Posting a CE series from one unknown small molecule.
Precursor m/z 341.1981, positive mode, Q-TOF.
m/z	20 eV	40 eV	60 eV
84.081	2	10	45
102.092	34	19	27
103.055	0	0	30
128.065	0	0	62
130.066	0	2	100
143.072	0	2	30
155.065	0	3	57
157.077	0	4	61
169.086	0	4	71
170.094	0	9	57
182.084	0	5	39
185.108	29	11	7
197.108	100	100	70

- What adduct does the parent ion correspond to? [M+H]+
- Based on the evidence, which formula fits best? C19H24N4O2
- Predicted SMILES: O=C(NCc1ccc(-n2ccc(C3CC3)n2)cc1)N1CCCC1CO
